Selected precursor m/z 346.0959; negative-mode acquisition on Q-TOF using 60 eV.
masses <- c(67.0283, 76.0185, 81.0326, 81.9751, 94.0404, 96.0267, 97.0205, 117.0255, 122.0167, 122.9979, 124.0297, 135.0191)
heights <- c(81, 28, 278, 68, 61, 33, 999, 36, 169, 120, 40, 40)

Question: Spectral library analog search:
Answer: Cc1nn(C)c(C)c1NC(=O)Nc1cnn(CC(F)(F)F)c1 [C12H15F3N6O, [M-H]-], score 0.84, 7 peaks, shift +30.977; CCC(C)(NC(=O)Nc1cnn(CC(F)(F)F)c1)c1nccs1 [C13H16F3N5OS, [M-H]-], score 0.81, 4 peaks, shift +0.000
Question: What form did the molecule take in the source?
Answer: [M-H]-
Question: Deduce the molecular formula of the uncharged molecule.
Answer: C13H16F3N5OS
Question: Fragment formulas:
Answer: 94.0404 C4H4N3-; 81.9751 C3NS-; 67.0283 C3H3N2-
Question: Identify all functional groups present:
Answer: urea, pyrazole, thiazole, trifluoromethyl
Question: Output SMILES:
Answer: Cc1cnc(C(C)(C)NC(=O)Nc2cnn(CC(F)(F)F)c2)s1
